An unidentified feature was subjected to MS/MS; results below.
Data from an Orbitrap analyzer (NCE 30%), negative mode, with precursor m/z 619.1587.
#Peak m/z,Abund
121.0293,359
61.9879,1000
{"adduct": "[M+Cl]-", "formula": "C30H32O12", "class": "Prenol lipids / Terpene glycosides", "groups": "ester; alcohol; glycoside; benzene ring", "smiles": "OC1C(O)C(COC(=O)c2ccccc2)OC(OC23CC4C5(O)CC2(C)OC(O5)C43COC(=O)c2ccccc2)C1O", "name": "Benzoylpaeoniflorin"}
